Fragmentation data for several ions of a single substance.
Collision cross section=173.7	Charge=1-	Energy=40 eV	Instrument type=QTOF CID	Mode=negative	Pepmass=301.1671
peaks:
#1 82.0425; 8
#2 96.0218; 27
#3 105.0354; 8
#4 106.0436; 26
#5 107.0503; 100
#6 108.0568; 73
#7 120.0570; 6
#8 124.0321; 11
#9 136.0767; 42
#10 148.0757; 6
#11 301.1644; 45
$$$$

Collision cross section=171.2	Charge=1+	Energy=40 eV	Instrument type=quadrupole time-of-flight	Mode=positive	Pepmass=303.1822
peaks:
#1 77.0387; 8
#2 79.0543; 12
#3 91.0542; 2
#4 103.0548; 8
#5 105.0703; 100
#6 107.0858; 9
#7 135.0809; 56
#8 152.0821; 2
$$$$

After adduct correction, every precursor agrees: 302.1744 from 301.1671 as [M-H]-; 302.1749 from 303.1822 as [M+H]+.
State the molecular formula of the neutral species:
C16H22N4O2
For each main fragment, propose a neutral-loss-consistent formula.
from the [M-H]- precursor, 136.0767 C8H10NO-; 108.0568 C5H6N3-; 107.0503 C7H7O-; 105.0354 C7H5O-; 96.0218 C3H2N3O-
Structure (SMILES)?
COc1ccc(C)cc1CNCC1CCOC1c1ncn[nH]1
